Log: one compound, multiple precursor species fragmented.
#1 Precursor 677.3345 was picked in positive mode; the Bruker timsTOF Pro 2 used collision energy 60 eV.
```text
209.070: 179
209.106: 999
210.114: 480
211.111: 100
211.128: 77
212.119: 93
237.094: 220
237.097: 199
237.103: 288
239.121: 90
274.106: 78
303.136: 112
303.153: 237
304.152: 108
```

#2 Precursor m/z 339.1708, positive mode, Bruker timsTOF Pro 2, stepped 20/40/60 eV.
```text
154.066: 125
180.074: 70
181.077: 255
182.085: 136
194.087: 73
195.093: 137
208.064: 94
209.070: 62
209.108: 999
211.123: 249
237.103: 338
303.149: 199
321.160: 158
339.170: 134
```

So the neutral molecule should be 338.1636 from 677.3345 as [2M+H]+, 338.1635 from 339.1708 as [M+H]+.
Question: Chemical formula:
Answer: C20H22N2O3
Question: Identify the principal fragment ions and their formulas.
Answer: from the [2M+H]+ precursor, 237.103 C15H13N2O+; 209.106 C14H13N2+; 209.070 C13H9N2O+
Question: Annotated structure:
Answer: CCn1c2ccccc2c2cc(NC(=O)C(O)C3(O)CCC3)ccc21
